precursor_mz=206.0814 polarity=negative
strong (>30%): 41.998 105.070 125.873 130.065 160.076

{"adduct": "[M-H]-", "formula": "C11H13NO3", "smiles": "Cc1ccc(C(=O)NCC(=O)O)cc1C", "name": "3,4-Dimethylhippuric acid", "instrument": "Orbitrap ID-X", "collision_energy": "NCE 60"}
